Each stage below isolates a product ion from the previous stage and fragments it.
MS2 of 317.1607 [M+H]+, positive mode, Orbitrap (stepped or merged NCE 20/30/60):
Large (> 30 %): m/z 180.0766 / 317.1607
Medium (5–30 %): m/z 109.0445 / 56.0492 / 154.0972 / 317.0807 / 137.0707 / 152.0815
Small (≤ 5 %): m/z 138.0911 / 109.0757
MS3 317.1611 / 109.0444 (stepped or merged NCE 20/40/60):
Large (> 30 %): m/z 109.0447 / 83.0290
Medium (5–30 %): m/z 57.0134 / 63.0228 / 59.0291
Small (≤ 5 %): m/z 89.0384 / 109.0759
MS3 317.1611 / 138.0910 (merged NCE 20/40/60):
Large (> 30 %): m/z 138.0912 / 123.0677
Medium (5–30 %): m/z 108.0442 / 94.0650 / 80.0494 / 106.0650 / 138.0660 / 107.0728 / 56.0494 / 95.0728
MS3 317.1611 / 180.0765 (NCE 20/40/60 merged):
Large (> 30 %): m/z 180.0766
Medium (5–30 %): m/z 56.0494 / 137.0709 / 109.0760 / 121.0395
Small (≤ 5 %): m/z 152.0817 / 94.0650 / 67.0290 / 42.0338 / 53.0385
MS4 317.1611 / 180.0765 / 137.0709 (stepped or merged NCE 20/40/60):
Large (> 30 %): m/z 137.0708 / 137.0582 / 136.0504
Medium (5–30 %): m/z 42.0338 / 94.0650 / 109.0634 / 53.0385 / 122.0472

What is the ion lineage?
C16H21N4O3+, minus C8H9N3O2 gives C8H12NO+
C16H21N4O3+, minus C8H11NO gives C8H10N3O2+, minus CHNO gives C7H9N2O+
formula: C16H20N4O3
smiles: COc1ccc(NC(=O)Nc2c(C)nc(OC)nc2C)c(C)c1
